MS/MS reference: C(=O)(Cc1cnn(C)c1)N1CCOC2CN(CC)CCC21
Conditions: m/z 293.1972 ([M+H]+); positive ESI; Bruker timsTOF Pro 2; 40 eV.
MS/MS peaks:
74.0602	31	C3H8NO+
80.0499	37	C5H6N+
82.0650	89	C5H8N+
84.0808	67	C5H10N+
95.0607	999	C5H7N2+
98.0966	143	C6H12N+
100.0762	76	C5H10NO+
108.0813	78	C7H10N+
110.0969	517	C7H12N+
112.0756	37	C6H10NO+
112.1123	58	C7H14N+
114.0917	153	C6H12NO+
123.0562	119	C6H7N2O+
126.0911	31	C7H12NO+
128.1080	41	C7H14NO+
166.0979	259	C8H12N3O+
170.1412	41	C9H18N2O+
171.1499	186	C9H19N2O+
236.1399	25	C12H18N3O2+
293.1973	46	C15H25N4O2+
